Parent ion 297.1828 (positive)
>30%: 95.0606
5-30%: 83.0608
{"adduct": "[M+H]+", "formula": "C16H20N6", "rdbe": "10", "groups": "secondary amine; nitrile; pyridine; piperidine; imidazole", "smiles": "Cn1cncc1CNC1CCN(c2ccc(C#N)cn2)CC1", "instrument": "Bruker timsTOF Pro 2", "collision_energy": "40 eV", "ccs": "171.1"}
